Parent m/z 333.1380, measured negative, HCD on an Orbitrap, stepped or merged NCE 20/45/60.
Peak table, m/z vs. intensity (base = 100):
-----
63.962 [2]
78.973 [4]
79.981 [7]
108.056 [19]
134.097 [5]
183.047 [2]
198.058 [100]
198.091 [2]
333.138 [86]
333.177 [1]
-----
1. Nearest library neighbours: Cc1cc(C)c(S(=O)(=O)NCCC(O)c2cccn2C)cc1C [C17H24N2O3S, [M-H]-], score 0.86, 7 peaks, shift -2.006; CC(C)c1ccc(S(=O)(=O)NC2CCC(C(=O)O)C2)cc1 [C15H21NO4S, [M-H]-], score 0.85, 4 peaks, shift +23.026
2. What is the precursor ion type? [M-H]-
3. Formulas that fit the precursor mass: C13H26ClF3N2S (-1.4 ppm), C16H22N4O2S (-3.2 ppm), C16H28ClO3P (-3.5 ppm), C14H21F3N4S (+4.1 ppm); 28 CHNOPSFCl formulas within 5 ppm
4. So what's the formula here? C16H22N4O2S
5. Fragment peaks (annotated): 198.058 C9H12NO2S-, 108.056 C5H6N3-, 79.981 H2NO2S-
6. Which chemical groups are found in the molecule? sulfonamide, benzene ring
7. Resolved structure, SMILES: Cc1ccc(NCCNS(=O)(=O)c2cc(C)c(C)cc2C)nn1
